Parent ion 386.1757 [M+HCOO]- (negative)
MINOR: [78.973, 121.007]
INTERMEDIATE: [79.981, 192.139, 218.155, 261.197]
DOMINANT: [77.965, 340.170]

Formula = C16H27N3O3S
Smiles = CC12CC3CC(C1)CC(C(=O)N1CCN(S(N)(=O)=O)CC1)(C3)C2
Instrument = Orbitrap ID-X
Collision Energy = NCE 15/20/60 merged
